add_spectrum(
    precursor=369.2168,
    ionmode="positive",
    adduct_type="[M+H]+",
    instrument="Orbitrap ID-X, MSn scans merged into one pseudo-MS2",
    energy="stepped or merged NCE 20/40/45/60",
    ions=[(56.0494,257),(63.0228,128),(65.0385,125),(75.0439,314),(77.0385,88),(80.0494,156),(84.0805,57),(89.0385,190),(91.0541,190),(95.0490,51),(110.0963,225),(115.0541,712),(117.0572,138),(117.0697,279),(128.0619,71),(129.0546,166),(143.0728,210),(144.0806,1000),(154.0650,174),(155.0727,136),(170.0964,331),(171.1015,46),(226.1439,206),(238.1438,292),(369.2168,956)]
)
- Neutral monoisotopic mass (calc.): 368.2100
- Candidate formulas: C22H28N2O3 (-1.3 ppm), C16H29N6O2P (+1.5 ppm), C22H31ClF2 (+3.5 ppm), C16H34Cl2N4O (-3.9 ppm); 21 CHNOPSFCl formulas within 5 ppm
- What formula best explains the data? C22H28N2O3
- Chemical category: Alkaloids and derivatives / Corynanthean-type alkaloids
- Structure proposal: CCC1CN2CCc3c([nH]c4ccccc34)C2CC1C(=COC)C(=O)OC
- Name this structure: Hirsutine
- Taxonomic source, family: Rubiaceae
